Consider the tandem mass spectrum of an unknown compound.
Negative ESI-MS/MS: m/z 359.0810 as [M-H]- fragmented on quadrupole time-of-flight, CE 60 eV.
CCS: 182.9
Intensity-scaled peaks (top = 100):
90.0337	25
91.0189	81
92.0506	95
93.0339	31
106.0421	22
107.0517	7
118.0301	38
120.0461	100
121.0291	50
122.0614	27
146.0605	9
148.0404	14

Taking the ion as [M-H]-, the neutral mass is 359.0810 + 1.0073 = 360.0883 Da.
Formula: C18H17ClN2O4, +1.6 ppm, RDBE 11 (one of 122 candidates at 10 ppm).
Annotated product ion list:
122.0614 C7H8NO-, loss of C11H8ClNO3
121.0291 C7H5O2-, loss of C11H11ClN2O2
120.0461 C7H6NO-, loss of C11H10ClNO3
118.0301 C7H4NO-, loss of C11H12ClNO3
93.0339 C6H5O-, loss of C12H11ClN2O3
92.0506 C6H6N-, loss of C12H10ClNO4
91.0189 C6H3O-, loss of C12H13ClN2O3
Suggested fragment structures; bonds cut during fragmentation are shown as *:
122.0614 *NC(=O)c1ccc(*)cc1
121.0291 *c1ccc2c(c1)OCO2
120.0461 *NC(=O)c1ccc(*)cc1
118.0301 *NC(=O)c1ccc(*)cc1
Note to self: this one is O=C(CCNC(=O)c1ccc(Cl)cc1)NCc1ccc2c(c1)OCO2, C18H17ClN2O4.
